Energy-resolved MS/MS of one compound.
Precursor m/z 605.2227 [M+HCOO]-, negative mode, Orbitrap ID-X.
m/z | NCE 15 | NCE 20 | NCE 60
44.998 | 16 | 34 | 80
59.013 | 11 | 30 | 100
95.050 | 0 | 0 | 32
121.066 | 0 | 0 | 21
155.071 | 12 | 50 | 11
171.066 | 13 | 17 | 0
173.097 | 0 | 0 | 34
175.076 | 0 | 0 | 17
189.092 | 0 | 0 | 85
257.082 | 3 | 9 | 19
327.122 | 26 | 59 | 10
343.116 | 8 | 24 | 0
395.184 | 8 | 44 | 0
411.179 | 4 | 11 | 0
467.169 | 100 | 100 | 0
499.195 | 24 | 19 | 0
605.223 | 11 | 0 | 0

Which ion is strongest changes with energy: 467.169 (C26H27O8-) at the low end, 59.013 (C2H3O2-) at the high end.
- Product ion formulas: 499.195 C27H31O9-, 467.169 C26H27O8-, 411.179 C24H27O6-, 395.184 C24H27O5-, 343.116 C19H19O6-, 327.122 C19H19O5-, 257.082 C15H13O4-, 189.092 C12H13O2-
- Which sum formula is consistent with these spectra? C29H36O11
- Identify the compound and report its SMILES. COC(=O)C(O)C1C(C)(C)C(OC(C)=O)C2(O)C(=O)C1(C)C1CCC3(C)C(c4ccoc4)OC(=O)CC3C13OC23
